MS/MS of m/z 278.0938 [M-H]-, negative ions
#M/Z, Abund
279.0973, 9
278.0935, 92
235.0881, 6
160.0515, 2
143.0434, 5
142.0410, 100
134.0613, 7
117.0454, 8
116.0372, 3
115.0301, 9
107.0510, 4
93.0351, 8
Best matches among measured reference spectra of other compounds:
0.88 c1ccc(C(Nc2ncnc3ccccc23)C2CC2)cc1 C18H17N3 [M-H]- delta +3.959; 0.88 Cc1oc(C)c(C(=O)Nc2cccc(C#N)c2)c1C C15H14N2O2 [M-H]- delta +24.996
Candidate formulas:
C8H15ClFN7O (0.0 ppm), C16H13N3O2 (+1.1 ppm), C11H16F3N3S (-2.2 ppm), C15H18ClNO2 (-5.5 ppm); 26 CHNOPSFCl formulas within 10 ppm
What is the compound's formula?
C16H13N3O2
Interpreted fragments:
235.0881 C15H11N2O-, 142.0410 C8H4N3-, 134.0613 C8H8NO-, 117.0454 C7H5N2-, 115.0301 C7H3N2-, 107.0510 C7H7O-, 93.0351 C6H5O-
Can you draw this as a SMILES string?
O=C(NC1COc2ccccc21)c1ccc2[nH]cnc2c1
Instrument:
Bruker timsTOF Pro 2
CE:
20/40/60 eV combined
CCS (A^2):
169.6
